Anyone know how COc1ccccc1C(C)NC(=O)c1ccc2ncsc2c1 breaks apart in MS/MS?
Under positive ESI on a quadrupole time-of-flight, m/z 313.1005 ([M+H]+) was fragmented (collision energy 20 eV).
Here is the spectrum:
179.0283 62
162.0016 104
135.0814 999
105.0713 28
Ion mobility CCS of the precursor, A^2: 174.8
